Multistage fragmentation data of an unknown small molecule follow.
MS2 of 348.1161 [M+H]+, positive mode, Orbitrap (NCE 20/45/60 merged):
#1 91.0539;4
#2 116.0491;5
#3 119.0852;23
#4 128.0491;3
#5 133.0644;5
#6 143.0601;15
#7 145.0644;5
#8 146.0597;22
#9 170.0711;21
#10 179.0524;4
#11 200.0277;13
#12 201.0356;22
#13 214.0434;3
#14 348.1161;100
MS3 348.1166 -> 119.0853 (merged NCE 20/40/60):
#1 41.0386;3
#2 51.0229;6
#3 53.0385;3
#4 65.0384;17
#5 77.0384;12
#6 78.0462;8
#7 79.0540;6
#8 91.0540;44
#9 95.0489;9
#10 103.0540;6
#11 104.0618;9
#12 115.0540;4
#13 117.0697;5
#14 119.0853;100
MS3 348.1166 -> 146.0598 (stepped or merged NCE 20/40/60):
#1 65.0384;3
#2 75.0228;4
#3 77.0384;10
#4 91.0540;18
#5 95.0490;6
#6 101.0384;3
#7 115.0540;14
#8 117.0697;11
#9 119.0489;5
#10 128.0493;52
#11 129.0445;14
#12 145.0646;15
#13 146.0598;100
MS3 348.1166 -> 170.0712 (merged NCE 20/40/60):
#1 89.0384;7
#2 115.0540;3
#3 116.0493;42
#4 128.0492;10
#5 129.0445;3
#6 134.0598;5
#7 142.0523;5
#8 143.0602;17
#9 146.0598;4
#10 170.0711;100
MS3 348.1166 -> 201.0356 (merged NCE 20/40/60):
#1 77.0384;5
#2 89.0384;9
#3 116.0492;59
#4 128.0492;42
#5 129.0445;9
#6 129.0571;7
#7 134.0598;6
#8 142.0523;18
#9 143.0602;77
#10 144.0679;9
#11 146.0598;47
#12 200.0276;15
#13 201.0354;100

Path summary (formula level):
C20H18N3OS+ -(C11H7N3OS)-> C9H11+
C20H18N3OS+ -(C10H10OS)-> C10H8N3+
C20H18N3OS+ -(C10H11O)-> C10H7N3S+
Q: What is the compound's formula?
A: C20H17N3OS
Q: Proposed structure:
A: Cc1ccc(C(=O)CSc2nnc3ccc4ccccc4n23)cc1C
